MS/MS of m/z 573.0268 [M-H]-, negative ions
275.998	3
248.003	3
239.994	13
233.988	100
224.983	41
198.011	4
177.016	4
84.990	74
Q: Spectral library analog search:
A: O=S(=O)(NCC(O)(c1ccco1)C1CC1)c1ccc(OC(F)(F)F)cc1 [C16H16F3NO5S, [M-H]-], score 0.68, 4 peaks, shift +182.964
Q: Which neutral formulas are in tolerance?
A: C24H19Cl2F3N2O5S (-0.5 ppm), C29H12ClN6O4P (-0.9 ppm), C25H14ClF3N4O5S (+2.7 ppm); 470 CHNOPSFCl formulas within 5 ppm
Q: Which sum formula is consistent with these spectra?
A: C24H19Cl2F3N2O5S
Q: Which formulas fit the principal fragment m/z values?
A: 275.998 C14H8Cl2NO-; 84.990 CF3O-
Q: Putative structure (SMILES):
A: O=S(=O)(NC1COCC(n2c3ccc(Cl)cc3c3cc(Cl)ccc32)C1O)c1ccc(OC(F)(F)F)cc1
Q: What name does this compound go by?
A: Anticancer agent 7
Q: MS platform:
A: Orbitrap ID-X
Q: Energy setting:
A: NCE 60%
